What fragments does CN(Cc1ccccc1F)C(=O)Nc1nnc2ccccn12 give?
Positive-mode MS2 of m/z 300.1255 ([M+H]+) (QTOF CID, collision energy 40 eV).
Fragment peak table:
strong (>30%): 161.047 [C7H5N4O+] 109.046 [C7H6F+]
medium (5-30%): 93.046
